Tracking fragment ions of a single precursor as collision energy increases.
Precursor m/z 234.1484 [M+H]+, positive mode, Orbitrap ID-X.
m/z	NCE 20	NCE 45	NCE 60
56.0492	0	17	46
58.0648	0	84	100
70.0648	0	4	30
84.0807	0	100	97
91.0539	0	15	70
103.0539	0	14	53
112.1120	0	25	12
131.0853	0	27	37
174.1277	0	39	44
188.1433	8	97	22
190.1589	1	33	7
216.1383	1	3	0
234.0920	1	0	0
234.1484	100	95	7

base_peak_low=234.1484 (C14H20NO2+); base_peak_high=58.0648 (C3H8N+)
- Assigned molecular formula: C14H19NO2
- In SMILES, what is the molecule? c1cccc(C2(C(=O)O)CCN(CC)CC2)c1
